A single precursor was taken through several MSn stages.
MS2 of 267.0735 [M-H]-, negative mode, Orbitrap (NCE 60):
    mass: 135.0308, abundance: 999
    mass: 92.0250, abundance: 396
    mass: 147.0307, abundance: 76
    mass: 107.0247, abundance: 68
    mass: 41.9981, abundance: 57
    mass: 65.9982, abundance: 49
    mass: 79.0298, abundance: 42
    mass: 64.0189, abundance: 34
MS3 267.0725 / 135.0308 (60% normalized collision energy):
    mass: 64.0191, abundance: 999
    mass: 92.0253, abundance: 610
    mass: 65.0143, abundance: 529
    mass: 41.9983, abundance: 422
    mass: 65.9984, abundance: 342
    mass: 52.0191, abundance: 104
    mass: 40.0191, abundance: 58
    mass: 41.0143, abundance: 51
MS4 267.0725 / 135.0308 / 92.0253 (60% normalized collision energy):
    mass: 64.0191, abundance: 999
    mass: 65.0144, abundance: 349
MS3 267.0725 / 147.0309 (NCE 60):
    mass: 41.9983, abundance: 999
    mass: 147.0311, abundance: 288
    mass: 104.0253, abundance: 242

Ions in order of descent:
C10H11N4O5-, minus C5H8O4 gives C5H3N4O-, minus CHNO gives C4H2N3-
C10H11N4O5-, minus C4H8O4 gives C6H3N4O-
Molecular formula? C10H12N4O5
Annotation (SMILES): OCC1OC(n2ncc3c(O)ncnc32)C(O)C1O
